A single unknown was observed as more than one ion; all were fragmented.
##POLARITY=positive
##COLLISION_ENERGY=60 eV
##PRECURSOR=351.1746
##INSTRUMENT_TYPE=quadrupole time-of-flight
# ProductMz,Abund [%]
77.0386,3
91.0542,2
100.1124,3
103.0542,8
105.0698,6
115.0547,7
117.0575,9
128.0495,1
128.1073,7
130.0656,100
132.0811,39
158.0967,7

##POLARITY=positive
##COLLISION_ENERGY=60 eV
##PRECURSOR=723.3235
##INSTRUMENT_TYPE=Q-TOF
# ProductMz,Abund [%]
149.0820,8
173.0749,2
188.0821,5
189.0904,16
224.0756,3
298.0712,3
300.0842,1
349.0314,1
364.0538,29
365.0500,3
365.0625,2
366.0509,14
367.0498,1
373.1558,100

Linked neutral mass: 350.1673 from 351.1746 as [M+H]+, 350.1671 from 723.3235 as [2M+Na]+
Formula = C18H26N2O3S
Fragments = from the [M+H]+ precursor, 158.0967 C11H12N+; 132.0811 C9H10N+; 130.0656 C9H8N+; 117.0575 C8H7N+; 103.0542 C8H7+
Smiles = CCS(=O)(=O)N1Cc2ccccc2CC1C(=O)N1CCCC(C)C1
